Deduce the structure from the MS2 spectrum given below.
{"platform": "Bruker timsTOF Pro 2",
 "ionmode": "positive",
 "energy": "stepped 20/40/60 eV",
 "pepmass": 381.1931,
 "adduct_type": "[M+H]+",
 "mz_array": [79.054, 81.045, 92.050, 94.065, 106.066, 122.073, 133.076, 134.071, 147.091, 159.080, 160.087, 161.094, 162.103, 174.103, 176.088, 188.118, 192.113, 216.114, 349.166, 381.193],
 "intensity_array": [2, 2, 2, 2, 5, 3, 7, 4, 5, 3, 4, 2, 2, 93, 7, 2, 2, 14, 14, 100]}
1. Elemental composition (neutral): C21H24N4O3
2. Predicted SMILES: N(C(=O)CCc1c(C)nc2cc(C)nn2c1C)c1cccc(C(=O)OC)c1C
